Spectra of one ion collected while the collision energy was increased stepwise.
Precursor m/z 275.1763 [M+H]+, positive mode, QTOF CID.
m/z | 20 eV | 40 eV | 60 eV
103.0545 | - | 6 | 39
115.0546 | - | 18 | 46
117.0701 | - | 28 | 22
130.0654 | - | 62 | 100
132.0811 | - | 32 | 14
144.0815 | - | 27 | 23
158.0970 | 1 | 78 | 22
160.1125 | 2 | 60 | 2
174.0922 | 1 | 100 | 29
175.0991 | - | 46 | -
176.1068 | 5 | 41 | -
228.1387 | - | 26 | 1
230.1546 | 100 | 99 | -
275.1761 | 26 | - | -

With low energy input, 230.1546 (C15H20NO+) is the prominent product ion; with high energy input, 130.0654 (C9H8N+) is.
Proposed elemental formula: C16H22N2O2. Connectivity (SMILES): N1(CCOC2CCC2)Cc2ccccc2CC1C(N)=O.
